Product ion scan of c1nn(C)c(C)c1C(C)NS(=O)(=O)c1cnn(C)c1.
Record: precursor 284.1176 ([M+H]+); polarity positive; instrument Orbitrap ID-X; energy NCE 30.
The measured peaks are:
     Ion m/z       height          ion
======================================
     83.0604         0.08      C4H7N2+
     97.0760         0.27      C5H9N2+
    123.0917         1.00     C7H11N2+
    145.0067         0.27   C4H5N2O2S+
    162.0333         0.40   C4H8N3O2S+
    188.0490         0.05  C6H10N3O2S+
